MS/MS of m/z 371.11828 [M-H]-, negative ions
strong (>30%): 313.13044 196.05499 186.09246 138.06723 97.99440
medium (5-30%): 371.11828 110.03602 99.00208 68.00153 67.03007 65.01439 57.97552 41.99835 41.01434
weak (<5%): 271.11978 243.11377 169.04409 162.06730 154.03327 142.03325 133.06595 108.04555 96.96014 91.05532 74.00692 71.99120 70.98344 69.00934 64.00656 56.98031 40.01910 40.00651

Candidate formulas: C18H20N4O3S (-0.1 ppm), C10H21F5N4O3S (+0.3 ppm), C14H25FO8S (+0.4 ppm), C16H22F2N4S2 (+0.4 ppm), C13H21ClN8OS (+2.2 ppm); 54 CHNOPSFCl formulas within 5 ppm. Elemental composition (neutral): C18H20N4O3S. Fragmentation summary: 196.05499 C8H10N3OS-; 186.09246 C12H12NO-; 99.00208 C3H3N2S-; 97.99440 C3H2N2S-; 41.99835 CNO-. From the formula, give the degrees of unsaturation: 11. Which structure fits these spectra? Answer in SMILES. CC(=O)NCc1ccc(C(=O)N2CCCC2C(=O)Nc2nccs2)cc1. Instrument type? Orbitrap ID-X, MSn scans merged into one pseudo-MS2. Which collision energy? merged NCE 20/40/45/60.
